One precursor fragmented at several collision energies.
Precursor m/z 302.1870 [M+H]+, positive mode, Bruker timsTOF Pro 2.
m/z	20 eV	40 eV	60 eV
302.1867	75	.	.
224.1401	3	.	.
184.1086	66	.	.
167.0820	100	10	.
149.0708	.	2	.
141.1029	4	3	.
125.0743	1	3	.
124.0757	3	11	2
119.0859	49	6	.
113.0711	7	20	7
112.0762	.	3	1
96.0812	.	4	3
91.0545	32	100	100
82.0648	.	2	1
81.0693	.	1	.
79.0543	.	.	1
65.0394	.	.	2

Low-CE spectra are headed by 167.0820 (C8H11N2O2+); high-CE spectra are headed by 91.0545 (C7H7+).
Fragments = 184.1086 C8H14N3O2+, 167.0820 C8H11N2O2+, 124.0757 C7H10NO+, 119.0859 C9H11+, 113.0711 C5H9N2O+, 91.0545 C7H7+
Formula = C17H23N3O2
Smiles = CCC(NC(=O)N1CCC2(CNC(=O)C2)C1)c1ccccc1
